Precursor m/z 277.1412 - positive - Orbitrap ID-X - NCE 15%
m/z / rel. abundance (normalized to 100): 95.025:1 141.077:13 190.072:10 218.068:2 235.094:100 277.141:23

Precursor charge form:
[M+H]+
Formulas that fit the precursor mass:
C14H19F3O2 (+0.8 ppm), C12H16N6O2 (+1.6 ppm), C17H21FS (-3.2 ppm), C11H20F4O3 (-3.4 ppm), C17H18F2O (+4.9 ppm); 12 CHNOPSFCl formulas within 5 ppm
Anyone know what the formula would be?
C12H16N6O2
Which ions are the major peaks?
235.094 C9H11N6O2+, 190.072 C8H8N5O+, 141.077 C5H9N4O+
Neutral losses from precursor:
C3H6 (propene) to 235.094
Can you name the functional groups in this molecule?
amide; pyrazole
Top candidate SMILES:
CC(C)n1nccc1C(=O)Nc1cnn(CC(N)=O)c1
